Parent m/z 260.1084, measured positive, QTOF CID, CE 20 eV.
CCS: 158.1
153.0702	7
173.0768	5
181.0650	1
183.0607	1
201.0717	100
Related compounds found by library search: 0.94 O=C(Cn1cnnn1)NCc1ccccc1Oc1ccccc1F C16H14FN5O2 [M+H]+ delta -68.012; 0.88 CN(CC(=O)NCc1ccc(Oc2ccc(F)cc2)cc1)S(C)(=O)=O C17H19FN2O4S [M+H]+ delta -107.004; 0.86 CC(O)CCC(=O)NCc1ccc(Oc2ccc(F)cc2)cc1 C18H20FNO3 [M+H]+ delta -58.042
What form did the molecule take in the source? [M+H]+
Predicted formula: C15H14FNO2
Which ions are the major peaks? 201.0717 C13H10FO+; 173.0768 C12H10F+; 153.0702 C12H9+
What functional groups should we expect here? amide; benzene ring; aryl fluoride
Please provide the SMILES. CC(=O)NCc1ccccc1Oc1ccccc1F
